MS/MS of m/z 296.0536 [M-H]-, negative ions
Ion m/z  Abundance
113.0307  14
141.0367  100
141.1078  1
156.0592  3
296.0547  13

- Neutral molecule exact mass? 297.0606
- Formula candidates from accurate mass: C12H15N3O2S2 (+1.0 ppm), C10H12N5O4P (-6.1 ppm), C14H16ClNO2S (+6.2 ppm), C11H12ClN5O3 (-6.7 ppm); 53 CHNOPSFCl formulas within 10 ppm
- What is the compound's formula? C12H15N3O2S2
- Which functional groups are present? ester; methoxy; thioether; thiophene
- Annotation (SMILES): C(C)Cc1nnc(SCc2ccsc2C(=O)OC)[nH]1
- MS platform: Bruker timsTOF Pro 2
- Collision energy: stepped 20/40/60 eV
- Collision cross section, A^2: 171.2
